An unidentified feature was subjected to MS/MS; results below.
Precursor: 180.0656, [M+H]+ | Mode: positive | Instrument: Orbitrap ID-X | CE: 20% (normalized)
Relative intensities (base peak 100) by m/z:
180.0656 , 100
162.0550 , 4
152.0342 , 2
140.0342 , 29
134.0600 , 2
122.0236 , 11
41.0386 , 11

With [M+H]+ as the ion type, we get M = 180.0656 - 1.0073 = 179.0583.
Only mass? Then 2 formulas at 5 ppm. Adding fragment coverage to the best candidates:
C9H9NO3 +0.4 ppm, 100%
C7H11F2NS +1.7 ppm, 72%
Peak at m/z 122.0236: consistent with C6H4NO2+ from C9H9NO3, impossible for C7H11F2NS.
Fragment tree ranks C9H9NO3 first (+0.4 ppm, RDBE 6).
Main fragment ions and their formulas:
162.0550 C9H8NO2+, loss of water (H2O)
140.0342 C6H6NO3+, loss of C3H4
122.0236 C6H4NO2+, loss of C3H6O
41.0386 C3H5+, loss of C6H5NO3
Substructures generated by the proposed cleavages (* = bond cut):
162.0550 *C(=O)c1ccc(=O)n(C2CC2)c1
140.0342 *n1cc(C(=O)O)ccc1=O
122.0236 *C(=O)c1ccc(=O)n(*)c1
ID: C(=O)(O)c1ccc(=O)n(C2CC2)c1  FORMULA: C9H9NO3
Be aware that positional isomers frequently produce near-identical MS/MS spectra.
